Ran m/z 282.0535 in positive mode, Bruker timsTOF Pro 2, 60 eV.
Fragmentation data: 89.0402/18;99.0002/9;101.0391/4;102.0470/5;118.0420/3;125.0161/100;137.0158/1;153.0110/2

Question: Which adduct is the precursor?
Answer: [M+H]+
Question: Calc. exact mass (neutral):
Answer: 281.0455
Question: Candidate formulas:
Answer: C13H12ClNO4 (+2.6 ppm), C9H16NO5PS (-8.7 ppm), C14H7N3O4 (+9.1 ppm); 45 CHNOPSFCl formulas within 10 ppm
Question: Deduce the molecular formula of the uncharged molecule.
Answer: C13H12ClNO4
Question: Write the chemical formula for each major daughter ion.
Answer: 125.0161 C7H6Cl+; 99.0002 C5H4Cl+; 89.0402 C7H5+
Question: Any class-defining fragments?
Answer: 125.0161 = chlorobenzyl
Question: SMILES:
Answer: O=C(NC1(C(=O)O)CC1)C1Cc2cc(Cl)ccc2O1
Question: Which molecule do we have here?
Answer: 1-(5-chloro-2,3-dihydro-1-benzofuran-2-amido)cyclopropane-1-carboxylic acid
